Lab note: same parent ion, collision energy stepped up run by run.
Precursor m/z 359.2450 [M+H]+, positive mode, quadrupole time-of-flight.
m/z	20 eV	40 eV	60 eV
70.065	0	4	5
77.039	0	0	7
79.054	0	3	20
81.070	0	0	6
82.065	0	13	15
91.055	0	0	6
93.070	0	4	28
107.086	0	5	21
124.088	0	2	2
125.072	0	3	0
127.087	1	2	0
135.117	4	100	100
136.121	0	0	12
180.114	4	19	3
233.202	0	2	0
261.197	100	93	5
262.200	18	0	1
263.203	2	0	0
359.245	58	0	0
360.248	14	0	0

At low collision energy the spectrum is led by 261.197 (C16H25N2O+); at high energy, 135.117 (C10H15+) takes over.
Question: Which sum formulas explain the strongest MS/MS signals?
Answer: 261.197 C16H25N2O+; 180.114 C9H14N3O+; 135.117 C10H15+; 107.086 C8H11+; 93.070 C7H9+; 82.065 C5H8N+; 79.054 C6H7+
Question: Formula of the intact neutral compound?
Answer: C20H30N4O2
Question: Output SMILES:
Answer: CCc1nc(C2CCCN2CC(=O)NC2C3CC4CC(C3)CC2C4)no1
